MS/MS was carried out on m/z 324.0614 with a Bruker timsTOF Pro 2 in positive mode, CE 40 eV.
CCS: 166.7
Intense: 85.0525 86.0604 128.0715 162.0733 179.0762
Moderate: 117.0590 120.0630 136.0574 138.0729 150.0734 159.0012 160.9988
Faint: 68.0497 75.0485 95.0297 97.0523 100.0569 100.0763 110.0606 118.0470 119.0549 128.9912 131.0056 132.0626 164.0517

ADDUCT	[M+H]+
NEUTRAL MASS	323.0536
PRECURSOR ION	C13H14ClF3NO3+
FRAGMENTS	179.0762 C7H11F2NO2+; 162.0733 C7H10F2NO+; 128.0715 C6H10NO2+; 86.0604 C4H8NO+; 85.0525 C4H7NO+
FORMULA	C13H13ClF3NO3
RDBE	6
GROUPS	amide; alcohol; benzene ring; pyrrolidine; aryl fluoride; aryl chloride
SMILES	O=C(COc1ccc(F)cc1Cl)N1CCC(O)(C(F)F)C1
